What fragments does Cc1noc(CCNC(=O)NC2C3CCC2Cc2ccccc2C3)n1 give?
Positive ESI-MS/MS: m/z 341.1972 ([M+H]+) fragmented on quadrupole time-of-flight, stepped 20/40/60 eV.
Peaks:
Intense [above 30% of base peak]: m/z 99.0560; 128.0825
Moderate [5-30%]: m/z 141.0706; 154.0617; 169.1018; 341.1984
Faint [below 5%]: m/z 91.0548; 111.0558; 117.0706; 143.0861; 171.1174; 188.1440
Collision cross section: 187.4
